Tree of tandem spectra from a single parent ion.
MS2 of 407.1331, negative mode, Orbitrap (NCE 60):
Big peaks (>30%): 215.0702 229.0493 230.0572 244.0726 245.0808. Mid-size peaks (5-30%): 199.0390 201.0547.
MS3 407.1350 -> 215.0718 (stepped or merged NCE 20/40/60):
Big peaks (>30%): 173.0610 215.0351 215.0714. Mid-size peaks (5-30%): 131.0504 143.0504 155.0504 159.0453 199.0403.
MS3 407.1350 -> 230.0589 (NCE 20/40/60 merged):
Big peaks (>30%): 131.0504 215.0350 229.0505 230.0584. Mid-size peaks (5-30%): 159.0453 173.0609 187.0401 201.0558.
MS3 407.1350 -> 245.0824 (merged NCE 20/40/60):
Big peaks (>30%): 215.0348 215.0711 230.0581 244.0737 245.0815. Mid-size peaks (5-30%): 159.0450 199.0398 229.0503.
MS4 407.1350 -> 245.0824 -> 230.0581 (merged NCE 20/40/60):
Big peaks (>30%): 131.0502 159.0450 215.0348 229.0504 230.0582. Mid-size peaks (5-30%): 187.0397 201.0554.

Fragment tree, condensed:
C20H23O9- -(C7H12O6)-> C13H11O3-
C20H23O9- -(C7H13O5)-> C13H10O4-
C20H23O9- -(C6H10O5)-> C14H13O4- -(CH3)-> C13H10O4-
1. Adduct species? [M-H]-
2. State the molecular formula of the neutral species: C20H24O9
3. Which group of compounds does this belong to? Organic oxygen compounds > Organooxygen compounds
4. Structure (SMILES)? Oc1c(C(C)=O)c(C)cc2cc(OC3OC(CO)C(O)C(O)C3O)cc(OC)c12
5. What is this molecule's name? Tinnevellin glucoside
6. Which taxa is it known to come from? Senna alexandrina
